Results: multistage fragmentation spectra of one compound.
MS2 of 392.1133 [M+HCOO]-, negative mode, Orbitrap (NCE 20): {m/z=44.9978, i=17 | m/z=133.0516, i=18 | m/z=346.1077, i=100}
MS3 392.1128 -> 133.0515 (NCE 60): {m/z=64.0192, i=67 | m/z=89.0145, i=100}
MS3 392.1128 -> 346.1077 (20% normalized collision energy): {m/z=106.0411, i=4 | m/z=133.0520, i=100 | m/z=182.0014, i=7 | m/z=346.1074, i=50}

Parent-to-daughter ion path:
C17H19ClN5O4- -(C11H14ClNO4)-> C6H5N4-
C17H19ClN5O4- -(CH2O2)-> C16H17ClN5O2-
Q: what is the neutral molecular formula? C16H18ClN5O2. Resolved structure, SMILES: CCOc1c(Cl)cc(CNc2ccc3nc(C)nn3n2)cc1OC.
